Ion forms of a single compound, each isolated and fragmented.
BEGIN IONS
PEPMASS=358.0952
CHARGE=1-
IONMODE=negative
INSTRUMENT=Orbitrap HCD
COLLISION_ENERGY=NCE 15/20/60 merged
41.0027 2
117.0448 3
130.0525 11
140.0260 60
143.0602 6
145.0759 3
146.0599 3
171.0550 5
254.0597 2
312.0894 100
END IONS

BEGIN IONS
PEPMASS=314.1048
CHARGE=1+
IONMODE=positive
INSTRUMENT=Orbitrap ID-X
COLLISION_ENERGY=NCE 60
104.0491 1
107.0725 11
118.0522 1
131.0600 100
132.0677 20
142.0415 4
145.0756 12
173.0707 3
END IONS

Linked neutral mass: 313.0970 from 358.0952 as [M+HCOO]-; 313.0975 from 314.1048 as [M+H]+
Write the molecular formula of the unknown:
C17H16ClN3O
MS2 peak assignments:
from the [M+HCOO]- precursor, 312.0894 C17H15ClN3O-; 145.0759 C9H9N2-; 143.0602 C9H7N2-; 130.0525 C8H6N2-; 117.0448 C7H5N2-
What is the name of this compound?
3-(1H-1,3-BENZODIAZOL-5-YL)-N-(3-CHLORO-4-METHYLPHENYL)PROPANAMIDE
Canonical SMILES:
n1c[nH]c2cc(CCC(=O)Nc3ccc(C)c(Cl)c3)ccc12
